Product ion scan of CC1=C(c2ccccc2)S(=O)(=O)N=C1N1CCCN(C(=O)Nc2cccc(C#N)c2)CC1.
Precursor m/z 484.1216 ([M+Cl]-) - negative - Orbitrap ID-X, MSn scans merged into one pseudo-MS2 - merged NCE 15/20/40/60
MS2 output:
m/z 41.9983 9; 61.9877 12; 63.9623 5; 170.0847 6; 171.0925 5; 206.0278 4; 221.0387 13; 222.0228 23; 234.0465 9; 247.0544 3; 304.1120 100; 448.1442 23.
